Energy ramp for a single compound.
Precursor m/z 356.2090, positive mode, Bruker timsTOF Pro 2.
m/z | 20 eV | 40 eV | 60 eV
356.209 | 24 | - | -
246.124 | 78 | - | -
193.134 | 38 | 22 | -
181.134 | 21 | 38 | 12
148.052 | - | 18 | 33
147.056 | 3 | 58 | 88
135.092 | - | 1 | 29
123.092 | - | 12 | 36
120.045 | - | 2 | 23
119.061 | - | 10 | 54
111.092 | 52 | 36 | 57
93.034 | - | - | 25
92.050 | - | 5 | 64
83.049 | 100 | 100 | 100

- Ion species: [M+H]+
- Molecular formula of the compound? C19H25N5O2
- Molecular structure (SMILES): n1c(C)c(C2OCCC2CNC(=O)c2cncnc2C2CC2)c(C)n1C
